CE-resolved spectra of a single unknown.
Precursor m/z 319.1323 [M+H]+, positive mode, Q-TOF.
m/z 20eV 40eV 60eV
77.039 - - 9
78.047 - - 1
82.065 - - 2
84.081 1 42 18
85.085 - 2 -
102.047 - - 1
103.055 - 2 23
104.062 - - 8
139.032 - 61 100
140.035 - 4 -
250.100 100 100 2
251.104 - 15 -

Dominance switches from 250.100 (C14H17ClNO+) to 139.032 (C8H8Cl+) across the collision energy range.
What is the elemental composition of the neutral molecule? C16H19ClN4O
Identify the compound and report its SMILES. Cc1cccc(CC(=O)N2CCCC2Cn2ccnn2)c1Cl
Identify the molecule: 2-(2-chloro-3-methylphenyl)-1-[(2S)-2-[(1H-1,2,3-triazol-1-yl)methyl]pyrrolidin-1-yl]ethan-1-one
